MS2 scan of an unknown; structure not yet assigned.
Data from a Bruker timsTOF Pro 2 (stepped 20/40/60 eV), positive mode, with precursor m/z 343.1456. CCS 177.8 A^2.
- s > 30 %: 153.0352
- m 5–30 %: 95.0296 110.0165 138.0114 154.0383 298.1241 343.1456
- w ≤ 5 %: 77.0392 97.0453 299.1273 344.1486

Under [M+H]+, neutral M equals 343.1456 - 1.0073 = 342.1383 Da.
formula_candidates=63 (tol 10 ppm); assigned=C19H19FN2O3; error=+1.0 ppm; rdbe=11
Peak-by-peak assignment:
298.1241 C18H17FNO2+, loss of formamide (or NH3 + CO) (CH3NO)
153.0352 C8H6FO2+, loss of C11H14N2O
138.0114 C7H3FO2+, loss of C12H17N2O
110.0165 C6H3FO+, loss of C13H17N2O2
97.0453 C6H6F+, loss of C13H14N2O3
95.0296 C6H4F+, loss of C13H16N2O3
Annotated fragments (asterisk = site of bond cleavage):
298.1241 *C1(c2ccccc2)CCN(C(=O)c2cc(F)ccc2OC)C1
153.0352 *C(=O)c1cc(F)ccc1OC
138.0114 *Oc1ccc(F)cc1C(*)=O
110.0165 *Oc1ccc(F)cc1*
Formula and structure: C19H19FN2O3; COc1ccc(F)cc1C(=O)N1CCC(C(N)=O)(c2ccccc2)C1
